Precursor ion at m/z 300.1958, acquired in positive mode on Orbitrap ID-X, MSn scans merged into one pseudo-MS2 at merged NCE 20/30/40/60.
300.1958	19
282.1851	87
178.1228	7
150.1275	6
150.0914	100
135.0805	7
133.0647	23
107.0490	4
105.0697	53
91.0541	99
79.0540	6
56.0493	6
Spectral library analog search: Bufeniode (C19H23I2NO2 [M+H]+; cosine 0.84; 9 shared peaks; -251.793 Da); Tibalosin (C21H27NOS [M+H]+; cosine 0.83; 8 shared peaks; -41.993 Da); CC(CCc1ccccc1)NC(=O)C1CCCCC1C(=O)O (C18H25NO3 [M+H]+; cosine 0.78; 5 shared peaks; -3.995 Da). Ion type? [M+H]+. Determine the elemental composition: C19H25NO2. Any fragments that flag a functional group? 91.0541 = benzyl/tropylium. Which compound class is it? Benzenoids > Benzene and substituted derivatives > Phenylpropanes. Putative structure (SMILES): CC(CCc1ccccc1)NC(C)C(O)c1ccc(O)cc1. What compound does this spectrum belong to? Lopac-N-153.
